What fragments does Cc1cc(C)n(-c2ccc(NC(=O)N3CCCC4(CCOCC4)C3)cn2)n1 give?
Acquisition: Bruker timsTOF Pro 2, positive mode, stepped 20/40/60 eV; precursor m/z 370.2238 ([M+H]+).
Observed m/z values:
large [over 30%]: 215.094 [C11H11N4O+], 370.226 [C20H28N5O2+]
medium [5 to 30%]: 171.056 [C10H7N2O+], 172.064, 174.067 [C9H8N3O+]
small [up to 5%]: 119.025 [C6H3N2O+]
